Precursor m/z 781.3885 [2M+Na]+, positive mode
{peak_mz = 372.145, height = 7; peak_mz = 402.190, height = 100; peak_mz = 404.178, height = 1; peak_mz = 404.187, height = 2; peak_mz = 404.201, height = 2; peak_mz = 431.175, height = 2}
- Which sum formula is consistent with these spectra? C21H25N5O2
- Give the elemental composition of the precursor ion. C42H50N10NaO4+
- What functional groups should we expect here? amide, piperidine, furan, pyrimidine
- Structure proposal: Cc1cc(C(=O)NC2CCCN(c3ncccn3)C2)c(C)n1Cc1ccco1
- Which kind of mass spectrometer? Bruker timsTOF Pro 2
- Energy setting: 20/40/60 eV combined
- CCS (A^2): 283.0
